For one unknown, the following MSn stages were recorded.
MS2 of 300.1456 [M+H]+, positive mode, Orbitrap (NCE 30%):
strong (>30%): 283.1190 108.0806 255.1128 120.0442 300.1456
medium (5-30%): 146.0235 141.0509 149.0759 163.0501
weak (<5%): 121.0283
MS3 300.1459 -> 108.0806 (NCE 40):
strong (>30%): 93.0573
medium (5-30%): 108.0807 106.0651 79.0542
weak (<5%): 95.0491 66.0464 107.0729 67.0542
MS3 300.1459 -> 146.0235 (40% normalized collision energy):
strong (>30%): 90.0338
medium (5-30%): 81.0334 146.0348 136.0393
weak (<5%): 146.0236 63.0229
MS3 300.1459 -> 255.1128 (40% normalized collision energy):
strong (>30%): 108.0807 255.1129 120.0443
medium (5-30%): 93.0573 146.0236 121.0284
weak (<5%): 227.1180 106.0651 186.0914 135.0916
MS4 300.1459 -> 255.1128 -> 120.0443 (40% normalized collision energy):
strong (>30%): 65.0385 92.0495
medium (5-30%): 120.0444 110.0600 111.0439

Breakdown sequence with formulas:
C15H18N5O2+ -(C7H14N4)-> C8H4NO2+
What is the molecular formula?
C15H17N5O2
Molecular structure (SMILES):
C1Cc2nnn(C)c2CC1C(=O)Nc1ccc(C(N)=O)cc1
